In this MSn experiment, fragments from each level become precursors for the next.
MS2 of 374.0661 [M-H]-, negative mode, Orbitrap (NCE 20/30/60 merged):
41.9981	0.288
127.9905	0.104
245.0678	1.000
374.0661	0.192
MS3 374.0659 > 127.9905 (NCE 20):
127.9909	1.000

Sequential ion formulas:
C16H13ClN5O4- -(C11H10N4O3)-> C5H3ClNO-
Q: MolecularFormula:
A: C16H14ClN5O4
Q: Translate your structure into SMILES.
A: Cn1c(=O)[nH]c(=O)c2cc(C(=O)NCCOc3ncccc3Cl)cnc21
